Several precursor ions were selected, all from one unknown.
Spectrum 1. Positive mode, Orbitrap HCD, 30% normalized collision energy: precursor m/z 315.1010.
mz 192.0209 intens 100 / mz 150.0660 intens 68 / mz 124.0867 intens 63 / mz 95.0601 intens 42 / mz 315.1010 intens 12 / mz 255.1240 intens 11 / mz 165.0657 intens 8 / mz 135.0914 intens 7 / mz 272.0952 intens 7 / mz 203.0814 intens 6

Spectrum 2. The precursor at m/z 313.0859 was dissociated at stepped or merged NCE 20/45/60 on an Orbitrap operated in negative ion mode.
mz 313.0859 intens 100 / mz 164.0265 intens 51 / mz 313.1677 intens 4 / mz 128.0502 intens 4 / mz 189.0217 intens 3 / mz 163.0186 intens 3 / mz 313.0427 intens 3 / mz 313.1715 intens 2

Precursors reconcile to 314.0937 from 315.1010 as [M+H]+, 314.0932 from 313.0859 as [M-H]-.
What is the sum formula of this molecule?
C16H15ClN4O
Identify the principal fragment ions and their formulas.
from the [M+H]+ precursor, 192.0209 C10H7ClNO+; 150.0660 C7H8N3O+; 124.0867 C6H10N3+; 95.0601 C5H7N2+
Predicted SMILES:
Cc1cc(Cl)cc2cc(C(=O)N3Cc4cnn(C)c4C3)[nH]c12
